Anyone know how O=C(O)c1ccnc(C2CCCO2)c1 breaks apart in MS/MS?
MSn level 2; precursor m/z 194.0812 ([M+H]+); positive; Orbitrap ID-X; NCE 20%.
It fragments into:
mz,intensity
131.073,3
164.071,6
174.055,6
176.071,36
194.081,100
